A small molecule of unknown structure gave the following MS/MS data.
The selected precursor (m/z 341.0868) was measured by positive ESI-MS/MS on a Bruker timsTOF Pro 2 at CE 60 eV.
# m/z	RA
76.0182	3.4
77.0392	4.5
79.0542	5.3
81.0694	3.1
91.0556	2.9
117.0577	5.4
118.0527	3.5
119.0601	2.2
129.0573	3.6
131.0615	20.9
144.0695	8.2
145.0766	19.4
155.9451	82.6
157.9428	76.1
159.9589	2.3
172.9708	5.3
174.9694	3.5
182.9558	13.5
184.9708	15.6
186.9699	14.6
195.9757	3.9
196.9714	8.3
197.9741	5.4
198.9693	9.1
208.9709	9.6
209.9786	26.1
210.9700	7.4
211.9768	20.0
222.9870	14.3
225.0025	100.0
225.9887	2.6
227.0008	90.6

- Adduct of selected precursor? [M+H]+
- Suggest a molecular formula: C15H21BrN2O2
- Molecular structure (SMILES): c1(Br)ccc(N2CCCC2C2COCCC2(C)O)nc1
